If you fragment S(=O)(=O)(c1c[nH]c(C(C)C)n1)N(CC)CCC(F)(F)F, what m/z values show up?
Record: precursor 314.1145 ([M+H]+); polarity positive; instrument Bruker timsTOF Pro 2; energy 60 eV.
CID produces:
# m/z, int, annotation
67.0295, 31, C3H3N2+
70.0654, 100, C4H8N+
82.0654, 40, 
94.0525, 31, C5H6N2+
109.0767, 26, 
110.0838, 26, C6H10N2+
126.0528, 42, C4H7F3N+
142.0844, 27, C5H11F3N+
CCS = 162.3
